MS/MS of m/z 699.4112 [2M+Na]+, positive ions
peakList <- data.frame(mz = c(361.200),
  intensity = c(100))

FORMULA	C20H26N4O
PRECURSOR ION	C40H52N8NaO2+
FRAGMENTS	361.200 C20H26N4NaO+
INSTRUMENT	Bruker timsTOF Pro 2
COLLISION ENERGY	60 eV
CCS	272.9
